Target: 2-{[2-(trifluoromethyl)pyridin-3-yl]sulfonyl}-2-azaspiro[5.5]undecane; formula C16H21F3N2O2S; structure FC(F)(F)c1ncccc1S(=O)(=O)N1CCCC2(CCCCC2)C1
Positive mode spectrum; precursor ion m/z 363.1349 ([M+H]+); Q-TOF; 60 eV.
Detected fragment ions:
strong (>30%): 101.020 128.031 [C6H4F2N+] 152.144 [C10H18N+]
medium (5-30%): 67.054 [C5H7+] 70.065 [C4H8N+] 78.034 [C5H4N+] 79.054 [C6H7+] 81.070 [C6H9+] 93.070 95.085 [C7H11+] 107.086 [C8H11+] 109.101 [C8H13+] 110.097 [C7H12N+] 116.031 127.024 136.038 144.026 146.021 [C6H3F3N+] 147.029 148.037 [C6H5F3N+]
